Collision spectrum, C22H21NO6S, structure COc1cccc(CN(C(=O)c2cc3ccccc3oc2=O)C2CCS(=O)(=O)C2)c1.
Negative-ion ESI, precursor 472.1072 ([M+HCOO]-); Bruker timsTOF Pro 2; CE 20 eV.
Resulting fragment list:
[147.045,101] (C9H7O2-)
[216.068,37] (C12H10NO3-)
[266.118,46] (C17H16NO2-)
[310.108,791] (C18H16NO4-)
[322.076,104] (C15H16NO5S-)
[426.102,57] (C22H20NO6S-)
[428.118,999] (C22H22NO6S-)
CCS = 204.8
